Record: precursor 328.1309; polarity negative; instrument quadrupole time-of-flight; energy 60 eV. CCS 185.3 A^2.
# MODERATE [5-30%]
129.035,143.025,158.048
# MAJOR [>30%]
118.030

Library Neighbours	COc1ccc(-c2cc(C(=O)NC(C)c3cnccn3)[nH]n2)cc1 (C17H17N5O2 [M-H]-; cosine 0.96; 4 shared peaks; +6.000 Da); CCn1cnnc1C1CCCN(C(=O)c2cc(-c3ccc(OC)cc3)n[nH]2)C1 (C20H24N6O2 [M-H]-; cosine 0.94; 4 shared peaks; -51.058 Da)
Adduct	[M-H]-
Candidate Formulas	C17H19N3O4 (+1.9 ppm), C14H23ClF3NO2 (+3.8 ppm), C9H23N5O6S (+3.9 ppm), C10H24N3O7P (+9.1 ppm), C15H18F3N3O2 (+9.3 ppm); 46 CHNOPSFCl formulas within 10 ppm
Formula	C17H19N3O4
Smiles	COc1ccc(-c2cc(C(=O)N3CCC(C)(C(=O)O)C3)[nH]n2)cc1
Name	1-[3-(4-methoxyphenyl)-1H-pyrazole-5-carbonyl]-3-methylpyrrolidine-3-carboxylic acid
